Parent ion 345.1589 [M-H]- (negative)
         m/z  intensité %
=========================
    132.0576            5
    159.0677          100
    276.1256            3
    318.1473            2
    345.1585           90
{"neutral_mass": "346.1654", "candidate_formulas": "C16H27ClN2O4 (+0.7 ppm), C20H21F3N2 (+1.4 ppm), C18H18N8 (+2.1 ppm), C17H23ClN6 (-3.2 ppm), C12H22F4N4O3 (+9.7 ppm); 54 CHNOPSFCl formulas within 10 ppm", "formula": "C18H18N8", "precursor_ion": "C18H17N8-", "fragments": "276.1256 C16H14N5-, 159.0677 C8H7N4-", "name": "3-cyclopropyl-N-({4-[(1H-1,2,4-triazol-1-yl)methyl]phenyl}methyl)-[1,2,4]triazolo[4,3-b]pyridazin-6-amine", "smiles": "C(Nc1ccc2nnc(C3CC3)n2n1)c1ccc(Cn2cncn2)cc1", "instrument": "Bruker timsTOF Pro 2", "collision_energy": "20 eV", "ccs": "192.9"}
